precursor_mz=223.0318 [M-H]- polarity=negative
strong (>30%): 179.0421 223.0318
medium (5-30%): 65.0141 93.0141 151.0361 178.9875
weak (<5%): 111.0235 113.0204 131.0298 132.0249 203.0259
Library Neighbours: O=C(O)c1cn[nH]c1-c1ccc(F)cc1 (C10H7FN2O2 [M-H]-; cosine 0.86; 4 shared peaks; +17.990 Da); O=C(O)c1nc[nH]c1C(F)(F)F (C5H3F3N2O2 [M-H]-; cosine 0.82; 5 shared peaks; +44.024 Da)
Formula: C10H6F2N2O2
Fragments: 203.0259 C10H4FN2O2-, 179.0421 C9H5F2N2-, 113.0204 C6H3F2-, 93.0141 C6H2F-, 65.0141 C3HN2-
Neutral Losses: FH (hydrogen fluoride) to 203.0259; CO2 (carbon dioxide) to 179.0421
Groups: carboxylic acid; benzene ring; pyrazole; aryl fluoride
Smiles: O=C(O)c1cn[nH]c1-c1c(F)cccc1F
Instrument: Orbitrap ID-X
Collision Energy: merged NCE 20/30/60
